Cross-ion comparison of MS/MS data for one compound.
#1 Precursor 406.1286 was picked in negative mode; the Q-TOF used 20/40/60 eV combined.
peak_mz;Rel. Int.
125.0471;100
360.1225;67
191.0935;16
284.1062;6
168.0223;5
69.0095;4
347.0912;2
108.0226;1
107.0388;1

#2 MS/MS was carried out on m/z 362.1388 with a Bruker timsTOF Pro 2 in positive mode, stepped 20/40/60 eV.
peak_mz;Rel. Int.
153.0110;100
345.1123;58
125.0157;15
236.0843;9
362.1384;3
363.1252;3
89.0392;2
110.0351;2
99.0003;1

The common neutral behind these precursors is 361.1304 from 406.1286 as [M+HCOO]-; 361.1315 from 362.1388 as [M+H]+.
1. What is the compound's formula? C17H20ClN5O2
2. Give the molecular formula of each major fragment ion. from the [M+H]+ precursor, 345.1123 C17H18ClN4O2+; 236.0843 C13H15ClNO+; 153.0110 C8H6ClO+; 125.0157 C7H6Cl+
3. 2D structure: Cc1ccc(C(=O)N2CCC(n3cnc(C(N)=O)c3N)CC2)c(Cl)c1
4. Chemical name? 5-amino-1-[1-(2-chloro-4-methylbenzoyl)piperidin-4-yl]-1H-imidazole-4-carboxamide
